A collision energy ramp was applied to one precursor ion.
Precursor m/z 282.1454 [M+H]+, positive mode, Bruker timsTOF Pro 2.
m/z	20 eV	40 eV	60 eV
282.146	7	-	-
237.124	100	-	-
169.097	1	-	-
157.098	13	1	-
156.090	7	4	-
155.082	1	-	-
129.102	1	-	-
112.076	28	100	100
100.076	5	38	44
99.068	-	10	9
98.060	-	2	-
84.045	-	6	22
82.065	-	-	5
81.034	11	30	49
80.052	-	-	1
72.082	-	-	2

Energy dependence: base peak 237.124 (C12H17N2O3+) at low CE -> 112.076 (C6H10NO+) at high CE.
Q: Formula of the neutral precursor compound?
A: C13H19N3O4
Q: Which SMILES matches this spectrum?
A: CC1OCCN(CC(=O)NCc2ccco2)C1C(N)=O
